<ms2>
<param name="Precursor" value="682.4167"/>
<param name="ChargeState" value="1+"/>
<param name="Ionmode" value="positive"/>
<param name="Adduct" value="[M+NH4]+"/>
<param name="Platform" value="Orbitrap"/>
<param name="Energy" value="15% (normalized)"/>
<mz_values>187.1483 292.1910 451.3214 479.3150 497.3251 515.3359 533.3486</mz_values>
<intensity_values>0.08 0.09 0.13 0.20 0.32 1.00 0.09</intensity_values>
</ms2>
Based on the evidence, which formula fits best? C36H56O11. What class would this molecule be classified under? Prenol lipids / Triterpenoids. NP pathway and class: Terpenoids / Triterpenoids / Oleanane triterpenoids. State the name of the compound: Esculentoside B. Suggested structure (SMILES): C(=O)(O)C12CCC(C)(C(=O)OC)CC1C1=CCC3C4(C)CC(O)C(OC5OCC(O)C(O)C5O)C(C)(CO)C4CCC3(C)C1(C)CC2.
